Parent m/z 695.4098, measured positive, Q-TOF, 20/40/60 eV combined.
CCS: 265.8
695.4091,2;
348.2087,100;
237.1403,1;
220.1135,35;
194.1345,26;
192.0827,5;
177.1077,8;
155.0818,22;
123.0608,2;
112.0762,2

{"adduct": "[2M+H]+", "neutral_mass": "347.2009", "formula": "C19H26FN3O2", "precursor_ion": "C38H53F2N6O4+", "fragments": "348.2087 C19H27FN3O2+; 220.1135 C13H15FNO+; 177.1077 C12H14F+; 155.0818 C7H11N2O2+", "rdbe": "8", "smiles": "Cc1cc(F)ccc1C1CCN(C(=O)NCC2(C)CCC(=O)N2)CC1"}
